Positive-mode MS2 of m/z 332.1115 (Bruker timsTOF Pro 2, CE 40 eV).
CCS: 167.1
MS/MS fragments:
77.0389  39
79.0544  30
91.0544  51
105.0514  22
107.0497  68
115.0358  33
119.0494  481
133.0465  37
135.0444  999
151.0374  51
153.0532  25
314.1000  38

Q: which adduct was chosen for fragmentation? [M+H]+
Candidate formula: C15H16F3NO4
Annotation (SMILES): O=C(O)c1cccc(CNC(=O)C2(C(F)(F)F)CCOCC2)c1
Give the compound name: 3-({[4-(trifluoromethyl)oxan-4-yl]formamido}methyl)benzoic acid
